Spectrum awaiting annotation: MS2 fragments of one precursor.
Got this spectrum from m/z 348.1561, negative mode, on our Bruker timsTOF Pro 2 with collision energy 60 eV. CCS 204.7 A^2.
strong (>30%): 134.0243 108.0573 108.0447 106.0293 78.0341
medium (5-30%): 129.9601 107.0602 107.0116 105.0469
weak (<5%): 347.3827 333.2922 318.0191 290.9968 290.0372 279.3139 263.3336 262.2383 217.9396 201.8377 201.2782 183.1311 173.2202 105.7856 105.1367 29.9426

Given [M-H]-, one obtains M = 348.1561 + 1.0073 = 349.1634 Da.
Of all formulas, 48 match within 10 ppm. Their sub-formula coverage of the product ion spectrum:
C17H23N3O5 -1.1 ppm, 91%
C10H20FN9O4 +3.3 ppm, 91%
C14H24FN3O6 -4.4 ppm, 91%
Tied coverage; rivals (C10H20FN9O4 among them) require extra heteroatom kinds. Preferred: C17H23N3O5, -1.1 ppm, RDBE 8.
Consistent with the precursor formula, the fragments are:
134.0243 C7H4NO2-, loss of C10H18N2O3
108.0447 C6H6NO-, loss of C11H16N2O4
106.0293 C6H4NO-, loss of C11H18N2O4
105.0469 C6H5N2-, loss of C11H17NO5
78.0341 C5H4N-, loss of C12H18N2O5
Cleavage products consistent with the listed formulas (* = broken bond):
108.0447 *Cn1cccc(*)c1=O
106.0293 *Cn1cccc(*)c1=O
Final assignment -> 2-[3-(2,2-dimethyl-3-oxo-4-propylpiperazine-1-carbonyl)-2-oxo-1,2-dihydropyridin-1-yl]acetic acid, C17H23N3O5, CCCN1CCN(C(=O)c2cccn(CC(=O)O)c2=O)C(C)(C)C1=O
